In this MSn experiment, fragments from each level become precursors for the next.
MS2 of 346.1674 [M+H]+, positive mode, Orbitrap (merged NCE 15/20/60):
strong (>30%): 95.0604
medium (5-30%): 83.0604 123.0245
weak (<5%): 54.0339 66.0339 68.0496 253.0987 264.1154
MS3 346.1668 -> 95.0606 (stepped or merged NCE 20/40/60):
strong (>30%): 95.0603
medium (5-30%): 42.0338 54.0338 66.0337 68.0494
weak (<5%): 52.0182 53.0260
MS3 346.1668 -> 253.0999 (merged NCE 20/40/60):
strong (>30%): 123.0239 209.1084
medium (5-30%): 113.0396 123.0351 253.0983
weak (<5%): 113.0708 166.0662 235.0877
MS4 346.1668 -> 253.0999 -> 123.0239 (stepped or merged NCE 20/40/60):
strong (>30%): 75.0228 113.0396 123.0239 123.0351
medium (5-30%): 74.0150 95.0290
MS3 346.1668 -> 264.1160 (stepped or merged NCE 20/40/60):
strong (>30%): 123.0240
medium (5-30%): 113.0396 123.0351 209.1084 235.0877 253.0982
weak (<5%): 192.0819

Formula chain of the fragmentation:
C17H21FN5O2+ -(C12H14FN3O2)-> C5H7N2+
C17H21FN5O2+ -(C4H6N2)-> C13H15FN3O2+
{"formula": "C17H20FN5O2", "smiles": "Cc1[nH]ncc1CNC(=O)N1CCN(C(=O)c2cccc(F)c2)CC1", "name": "4-(3-fluorobenzoyl)-N-[(3-methyl-1H-pyrazol-4-yl)methyl]piperazine-1-carboxamide"}
